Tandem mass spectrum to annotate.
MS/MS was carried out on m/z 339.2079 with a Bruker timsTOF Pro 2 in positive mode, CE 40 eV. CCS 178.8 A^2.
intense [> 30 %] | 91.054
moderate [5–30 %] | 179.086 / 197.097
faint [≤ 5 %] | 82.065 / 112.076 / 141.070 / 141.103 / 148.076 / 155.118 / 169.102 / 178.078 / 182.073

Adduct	[M+H]+
Neutral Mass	338.1994
Fragments	197.097 C14H13O+, 179.086 C14H11+, 141.103 C7H13N2O+, 91.054 C7H7+, 82.065 C5H8N+
Formula	C21H26N2O2
Name	1-{[2-(benzyloxy)phenyl]methyl}-N-methylpiperidine-4-carboxamide
Smiles	CNC(=O)C1CCN(Cc2ccccc2OCc2ccccc2)CC1
